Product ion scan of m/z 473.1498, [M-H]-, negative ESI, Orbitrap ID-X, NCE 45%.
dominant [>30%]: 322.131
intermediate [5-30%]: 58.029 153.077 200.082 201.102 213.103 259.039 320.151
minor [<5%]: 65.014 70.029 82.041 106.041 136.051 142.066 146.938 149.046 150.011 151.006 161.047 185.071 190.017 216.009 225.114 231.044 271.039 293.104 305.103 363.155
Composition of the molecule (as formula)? C25H23ClN6O2. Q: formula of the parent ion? C25H22ClN6O2-. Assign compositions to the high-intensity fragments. 322.131 C17H16N5O2-, 259.039 C12H8ClN4O-, 213.103 C13H13N2O-, 201.102 C12H13N2O-, 58.029 C2H4NO-. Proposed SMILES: O=C(CCCc1nnc2c(=O)n(-c3ccc(Cl)cc3)ccn12)NCCc1c[nH]c2ccccc12. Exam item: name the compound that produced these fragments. 4-[7-(4-CHLOROPHENYL)-8-OXO-7H,8H-[1,2,4]TRIAZOLO[4,3-A]PYRAZIN-3-YL]-N-[2-(1H-INDOL-3-YL)ETHYL]BUTANAMIDE.
